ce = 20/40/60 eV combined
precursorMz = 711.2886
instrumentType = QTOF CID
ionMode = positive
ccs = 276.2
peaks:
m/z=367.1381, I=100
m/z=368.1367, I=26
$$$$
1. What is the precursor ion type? [2M+Na]+
2. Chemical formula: C17H20N4O4
